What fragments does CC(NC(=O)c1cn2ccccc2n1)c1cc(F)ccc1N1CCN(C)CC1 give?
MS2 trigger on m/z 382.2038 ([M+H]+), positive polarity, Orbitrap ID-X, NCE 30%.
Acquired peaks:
m/z (Th) | 70.0650 | 163.0503 | 178.1029 | 188.0821 | 206.1217 | 221.1452
INTENSITY | 24.6 | 8.1 | 19.3 | 27.6 | 4.3 | 100.0
